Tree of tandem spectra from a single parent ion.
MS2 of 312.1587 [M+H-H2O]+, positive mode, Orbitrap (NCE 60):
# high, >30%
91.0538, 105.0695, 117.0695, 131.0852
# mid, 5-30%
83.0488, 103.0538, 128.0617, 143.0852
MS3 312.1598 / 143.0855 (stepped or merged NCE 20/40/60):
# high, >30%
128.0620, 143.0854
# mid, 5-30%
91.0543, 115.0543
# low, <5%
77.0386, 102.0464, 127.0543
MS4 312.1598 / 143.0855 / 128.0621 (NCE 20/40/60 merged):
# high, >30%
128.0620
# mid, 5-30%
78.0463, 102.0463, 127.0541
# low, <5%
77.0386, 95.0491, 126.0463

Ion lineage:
C19H22NO3+, minus C8H11NO3 gives C11H11+, minus CH3 gives C10H8+
Formula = C19H23NO4
Smiles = Cc1ccc(C(O)CNC(=O)C2(c3ccccc3)CCOCC2)o1
